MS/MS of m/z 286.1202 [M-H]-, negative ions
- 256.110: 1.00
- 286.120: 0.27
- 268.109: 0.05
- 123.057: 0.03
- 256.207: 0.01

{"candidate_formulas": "C15H17N3O3 (+1.7 ppm), C9H23Cl2N5O (-1.7 ppm), C9H18N7O2P (+5.3 ppm), C15H17F4N (-7.8 ppm), C10H23FNO5P (-8.0 ppm); 28 CHNOPSFCl formulas within 10 ppm", "formula": "C15H17N3O3", "neutral_losses": "H2O (water) to 268.109, CH2O (formaldehyde) to 256.110", "rdbe": "9", "smiles": "OCC(NC(=O)c1nc(C)c(C)[nH]c1=O)c1ccccc1", "instrument": "Bruker timsTOF Pro 2", "collision_energy": "20 eV", "ccs": "173.2"}
